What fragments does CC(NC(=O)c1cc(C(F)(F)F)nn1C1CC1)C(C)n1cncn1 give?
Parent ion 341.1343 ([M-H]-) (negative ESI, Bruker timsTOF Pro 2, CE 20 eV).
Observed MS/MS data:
30-100%:
135.017, 175.049, 341.134
5-30%:
68.024, 165.078
Collision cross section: 199.1
